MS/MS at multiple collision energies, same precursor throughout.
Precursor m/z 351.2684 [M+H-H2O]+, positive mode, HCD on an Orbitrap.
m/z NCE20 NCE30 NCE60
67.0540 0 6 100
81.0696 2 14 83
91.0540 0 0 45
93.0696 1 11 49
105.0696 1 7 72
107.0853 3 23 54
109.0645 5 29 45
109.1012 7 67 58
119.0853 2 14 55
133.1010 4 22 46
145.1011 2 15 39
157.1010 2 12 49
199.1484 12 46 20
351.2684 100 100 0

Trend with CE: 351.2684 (C25H35O+) dominant early, 67.0540 (C5H7+) dominant late.
Top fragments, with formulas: 199.1484 C15H19+, 157.1010 C12H13+, 145.1011 C11H13+, 133.1010 C10H13+, 119.0853 C9H11+, 109.1012 C8H13+, 109.0645 C7H9O+, 107.0853 C8H11+. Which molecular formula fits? C25H36O2. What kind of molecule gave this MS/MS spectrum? Lipids and lipid-like molecules > Prenol lipids > Sesterterpenoids. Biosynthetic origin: Terpenoids / Sesterterpenoids / Ophiobolane sesterterpenoids. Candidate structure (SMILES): CC(C)=CC=CC(C)C1CCC2(C)CC3C(C)=CC(=O)C3C(CO)=CCC12. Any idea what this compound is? (6a)-21,21-O-dihydroophiobolin G. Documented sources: Aspergillus ustus, Aspergillus insuetus.
